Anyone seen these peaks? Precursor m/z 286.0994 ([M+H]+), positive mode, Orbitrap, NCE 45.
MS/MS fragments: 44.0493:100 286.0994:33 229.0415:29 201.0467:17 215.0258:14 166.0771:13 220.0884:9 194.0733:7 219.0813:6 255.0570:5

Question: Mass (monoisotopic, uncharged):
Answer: 285.0920
Question: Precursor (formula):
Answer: C17H17ClNO+
Question: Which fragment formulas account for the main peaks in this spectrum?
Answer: 229.0415 C14H10ClO+, 201.0467 C13H10Cl+, 44.0493 C2H6N+
Question: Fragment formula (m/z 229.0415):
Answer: C14H10ClO+
Question: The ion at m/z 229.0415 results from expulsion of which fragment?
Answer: C3H7N
Question: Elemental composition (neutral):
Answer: C17H16ClNO
Question: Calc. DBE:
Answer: 10
Question: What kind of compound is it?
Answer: Dibenzoxepines
Question: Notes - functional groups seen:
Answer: tertiary amine; benzene ring; pyrrolidine; aryl chloride
Question: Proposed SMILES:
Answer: CN1CC2c3ccccc3Oc3ccc(Cl)cc3C2C1
Question: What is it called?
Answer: Asenapine
